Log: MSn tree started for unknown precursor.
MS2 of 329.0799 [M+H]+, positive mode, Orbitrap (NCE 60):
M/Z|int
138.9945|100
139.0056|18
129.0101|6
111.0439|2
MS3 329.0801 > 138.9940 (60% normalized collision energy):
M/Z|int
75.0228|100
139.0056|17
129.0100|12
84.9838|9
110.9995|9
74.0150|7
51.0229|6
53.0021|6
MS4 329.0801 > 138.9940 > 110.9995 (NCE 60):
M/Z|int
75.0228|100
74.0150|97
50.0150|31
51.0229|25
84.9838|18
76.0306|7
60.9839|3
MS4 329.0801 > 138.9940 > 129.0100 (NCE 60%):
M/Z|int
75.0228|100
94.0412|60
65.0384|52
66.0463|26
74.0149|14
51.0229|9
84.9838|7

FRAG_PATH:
C16H14ClN4O2+ -(C9H10N4O)-> C7H4ClO+ -(CO)-> C6H4Cl+
Molecular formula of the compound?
C16H13ClN4O2
Identify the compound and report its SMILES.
COc1ccc(-c2nc(N)n(C(=O)c3ccccc3Cl)n2)cc1
